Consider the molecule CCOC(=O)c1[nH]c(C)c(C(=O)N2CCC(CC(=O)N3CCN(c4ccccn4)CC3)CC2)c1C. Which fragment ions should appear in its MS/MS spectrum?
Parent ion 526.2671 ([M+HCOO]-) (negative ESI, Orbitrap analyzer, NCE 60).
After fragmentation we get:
44.9976 (20%)(CHO2-) 69.0341 (4%)(C4H5O-) 92.0501 (4%)(C6H6N-) 93.0450 (16%)(C5H5N2-) 94.0655 (13%)(C6H8N-) 119.0607 (92%)(C7H7N2-) 124.0760 (34%)(C7H10NO-) 162.1027 (73%)(C9H12N3-) 245.1282 (55%)(C14H17N2O2-) 288.1708 (30%)(C16H22N3O2-) 408.2395 (100%) 452.2299 (8%) 480.2599 (12%)(C26H34N5O4-)
